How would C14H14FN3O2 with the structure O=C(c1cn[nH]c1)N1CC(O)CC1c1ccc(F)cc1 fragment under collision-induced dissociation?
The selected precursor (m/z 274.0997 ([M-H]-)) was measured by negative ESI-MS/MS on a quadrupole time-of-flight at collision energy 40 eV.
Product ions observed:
# LOW ABUNDANCE
124.051 [C5H6N3O-]
# LESS ABUNDANT
65.998 [C3NO-], 84.045 [C4H6NO-], 92.026 [C4H2N3-], 121.044, 122.036 [C5H4N3O-], 134.042 [C8H5FN-], 136.059 [C8H7FN-], 148.057 [C9H7FN-], 150.072 [C9H9FN-], 178.065, 178.068 [C10H9FNO-]
# ABUNDANT
67.031, 84.010 [C3H2NO2-], 94.018, 95.026, 134.036 [C6H4N3O-], 152.048 [C6H6N3O2-], 160.056 [C10H7FN-], 274.101 [C14H13FN3O2-]
